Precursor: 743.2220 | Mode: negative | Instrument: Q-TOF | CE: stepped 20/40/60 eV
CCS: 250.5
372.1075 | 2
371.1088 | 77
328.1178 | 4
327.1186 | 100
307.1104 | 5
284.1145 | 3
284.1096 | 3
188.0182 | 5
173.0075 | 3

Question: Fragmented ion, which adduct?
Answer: [2M-H]-
Question: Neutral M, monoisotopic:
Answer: 372.1155
Question: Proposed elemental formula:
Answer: C16H21FN2O5S
Question: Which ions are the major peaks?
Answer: 327.1186 C15H20FN2O3S-, 188.0182 C7H7FNO2S-, 173.0075 C7H6FO2S-
Question: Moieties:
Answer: carboxylic acid; amide; sulfonamide; benzene ring; aryl fluoride
Question: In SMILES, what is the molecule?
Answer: Cc1cc(C(=O)O)c(F)c(S(=O)(=O)N2CCCC(CC(N)=O)CC2)c1
Question: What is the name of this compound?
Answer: 3-{[4-(carbamoylmethyl)azepan-1-yl]sulfonyl}-2-fluoro-5-methylbenzoic acid
